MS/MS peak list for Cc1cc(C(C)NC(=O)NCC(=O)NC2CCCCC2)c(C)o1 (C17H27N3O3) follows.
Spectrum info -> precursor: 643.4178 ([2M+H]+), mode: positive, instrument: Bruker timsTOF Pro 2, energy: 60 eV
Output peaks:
Dominant (> 30 %): m/z 123.081 [C8H11O+] 157.135 [C8H17N2O+]
Intermediate (5–30 %): m/z 100.112 [C6H14N+] 183.114 [C9H15N2O2+]
Minor (≤ 5 %): m/z 75.055 [C2H7N2O+]
